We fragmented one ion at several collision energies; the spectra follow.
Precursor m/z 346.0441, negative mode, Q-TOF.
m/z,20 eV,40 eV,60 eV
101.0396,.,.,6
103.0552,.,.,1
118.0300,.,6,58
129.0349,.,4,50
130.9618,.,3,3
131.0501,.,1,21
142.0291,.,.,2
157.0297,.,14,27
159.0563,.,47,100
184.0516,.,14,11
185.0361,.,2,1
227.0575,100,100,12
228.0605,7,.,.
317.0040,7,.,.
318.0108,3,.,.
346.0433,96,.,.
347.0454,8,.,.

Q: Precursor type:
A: [M-H]-
Q: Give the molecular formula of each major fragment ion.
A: 184.0516 C10H6N3O-, 159.0563 C9H7N2O-
Q: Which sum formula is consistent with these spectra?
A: C14H13N5O2S2
Q: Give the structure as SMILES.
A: c1(SCC)nnc(NC(=O)c2cc(-c3ccccc3O)n[nH]2)s1
